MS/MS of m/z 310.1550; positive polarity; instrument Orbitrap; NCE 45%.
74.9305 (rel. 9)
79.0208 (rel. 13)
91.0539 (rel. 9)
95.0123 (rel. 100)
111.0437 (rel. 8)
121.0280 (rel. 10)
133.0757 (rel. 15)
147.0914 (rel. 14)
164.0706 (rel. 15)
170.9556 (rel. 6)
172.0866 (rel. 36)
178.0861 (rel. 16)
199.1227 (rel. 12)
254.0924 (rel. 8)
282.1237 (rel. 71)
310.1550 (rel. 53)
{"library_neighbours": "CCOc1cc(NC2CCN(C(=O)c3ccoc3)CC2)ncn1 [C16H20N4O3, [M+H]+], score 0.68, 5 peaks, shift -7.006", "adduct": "[M+H]+", "formula": "C18H19N3O2", "neutral_losses": "C2H4 (ethylene) to 282.1237", "smiles": "c12ccccc1n(CC)c(N=Cc1ccc(OCC)cc1O)n2"}
